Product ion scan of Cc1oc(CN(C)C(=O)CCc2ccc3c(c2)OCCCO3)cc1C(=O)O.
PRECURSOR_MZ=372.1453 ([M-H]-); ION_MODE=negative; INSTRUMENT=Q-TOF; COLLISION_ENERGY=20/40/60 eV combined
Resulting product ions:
DOMINANT (over 30%): 124.0768 [C7H10NO-] 274.1083 [C15H16NO4-] 328.1549 [C19H22NO4-] 372.1443 [C20H22NO6-]
INTERMEDIATE (5 to 30%): 259.0847
MINOR (up to 5%): 96.0092 234.1131 [C13H16NO3-] 256.0971 [C15H14NO3-]
Collision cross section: 195.8
